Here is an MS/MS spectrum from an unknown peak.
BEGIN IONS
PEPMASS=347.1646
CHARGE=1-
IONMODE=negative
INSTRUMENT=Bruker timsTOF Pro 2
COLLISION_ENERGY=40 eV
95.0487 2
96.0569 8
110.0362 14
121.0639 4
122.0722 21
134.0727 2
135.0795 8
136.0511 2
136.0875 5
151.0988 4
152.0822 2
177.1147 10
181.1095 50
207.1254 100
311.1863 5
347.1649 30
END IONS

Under [M-H]-, neutral M equals 347.1646 + 1.0073 = 348.1719 Da.
Accurate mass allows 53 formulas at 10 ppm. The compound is C18H25ClN4O (+0.5 ppm, 8 rings plus double bonds).
Product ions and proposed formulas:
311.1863 C18H23N4O-, loss of hydrogen chloride (ClH)
207.1254 C10H15N4O-, loss of C8H9Cl
181.1095 C8H13N4O-, loss of C10H11Cl
177.1147 C9H13N4-, loss of C9H11ClO
151.0988 C7H11N4-, loss of C11H13ClO
136.0875 C7H10N3-, loss of C11H14ClNO
122.0722 C6H8N3-, loss of C12H16ClNO
110.0362 C4H4N3O-, loss of C14H20ClN
96.0569 C4H6N3-, loss of C14H18ClNO
These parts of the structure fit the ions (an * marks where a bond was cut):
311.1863 *c1cc(C)c(C)cc1C(C)NCC1CCOC1c1nnc(C)[nH]1
207.1254 *C(C)NCC1CCOC1c1nnc(C)[nH]1
181.1095 *NCC1CCOC1c1nnc(C)[nH]1
110.0362 *OC(*)c1nnc(C)[nH]1
Match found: C18H25ClN4O / Cc1nnc(C2OCCC2CNC(C)c2cc(C)c(C)cc2Cl)[nH]1
